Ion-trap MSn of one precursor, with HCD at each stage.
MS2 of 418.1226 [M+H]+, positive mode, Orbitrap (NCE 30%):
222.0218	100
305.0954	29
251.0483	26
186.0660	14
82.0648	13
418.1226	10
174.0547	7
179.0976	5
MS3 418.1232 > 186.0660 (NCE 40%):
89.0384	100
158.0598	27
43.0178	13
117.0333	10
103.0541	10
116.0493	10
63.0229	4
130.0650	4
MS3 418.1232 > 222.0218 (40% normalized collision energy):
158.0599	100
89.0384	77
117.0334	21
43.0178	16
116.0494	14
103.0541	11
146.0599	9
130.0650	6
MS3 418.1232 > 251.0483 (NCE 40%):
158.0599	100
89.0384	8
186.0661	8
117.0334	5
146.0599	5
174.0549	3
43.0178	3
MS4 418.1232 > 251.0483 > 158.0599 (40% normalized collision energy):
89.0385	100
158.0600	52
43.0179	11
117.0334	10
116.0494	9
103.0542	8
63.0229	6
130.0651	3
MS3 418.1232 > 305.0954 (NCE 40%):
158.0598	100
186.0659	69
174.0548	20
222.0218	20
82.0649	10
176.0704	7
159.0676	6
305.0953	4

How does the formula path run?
C20H21FN3O4S+ -(C10H13FN2O)-> C10H8NO3S+
C20H21FN3O4S+ -(C9H10FNO)-> C11H11N2O3S+ -(CH3NO2S)-> C10H8NO+
C20H21FN3O4S+ -(C5H4FNO)-> C15H17N2O3S+
FORMULA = C20H20FN3O4S
SMILES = Cc1nc(-c2ccc(S(=O)(=O)N3CCC(COc4ccc(F)cn4)C3)cc2)co1
